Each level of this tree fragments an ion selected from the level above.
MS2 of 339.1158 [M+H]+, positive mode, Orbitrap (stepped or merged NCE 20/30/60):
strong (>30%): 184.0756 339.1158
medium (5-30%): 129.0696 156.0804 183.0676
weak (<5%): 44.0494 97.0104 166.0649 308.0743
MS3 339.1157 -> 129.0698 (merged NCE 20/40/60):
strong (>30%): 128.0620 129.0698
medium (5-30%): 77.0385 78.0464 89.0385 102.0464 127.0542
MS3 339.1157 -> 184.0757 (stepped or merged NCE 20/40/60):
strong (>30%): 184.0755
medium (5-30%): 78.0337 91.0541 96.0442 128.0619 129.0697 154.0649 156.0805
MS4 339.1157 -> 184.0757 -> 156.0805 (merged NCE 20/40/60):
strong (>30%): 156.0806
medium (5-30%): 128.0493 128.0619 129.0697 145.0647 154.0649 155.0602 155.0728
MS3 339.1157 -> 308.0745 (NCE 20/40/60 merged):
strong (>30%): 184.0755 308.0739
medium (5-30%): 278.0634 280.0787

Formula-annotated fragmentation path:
C19H19N2O2S+ -(C7H9NOS)-> C12H10NO+ -(CO)-> C11H10N+
C19H19N2O2S+ -(CH5N)-> C18H14NO2S+
1. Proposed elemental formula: C19H18N2O2S
2. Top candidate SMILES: CN(Cc1cccnc1Oc1ccccc1)C(=O)Cc1cccs1
3. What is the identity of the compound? N-METHYL-N-[(2-PHENOXYPYRIDIN-3-YL)METHYL]-2-(THIOPHEN-2-YL)ACETAMIDE
